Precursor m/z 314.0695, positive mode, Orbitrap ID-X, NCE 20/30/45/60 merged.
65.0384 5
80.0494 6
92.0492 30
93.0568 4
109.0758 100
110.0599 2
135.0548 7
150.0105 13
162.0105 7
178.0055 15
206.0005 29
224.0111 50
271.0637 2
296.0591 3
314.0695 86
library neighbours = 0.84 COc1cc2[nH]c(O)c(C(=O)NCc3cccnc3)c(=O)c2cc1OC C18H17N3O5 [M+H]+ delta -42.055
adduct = [M+H]+
formula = C16H12ClN3O2
groups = amide, benzene ring, pyridine, aryl chloride
smiles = O=C(NCc1cccnc1)c1c[nH]c2ccc(Cl)cc2c1=O
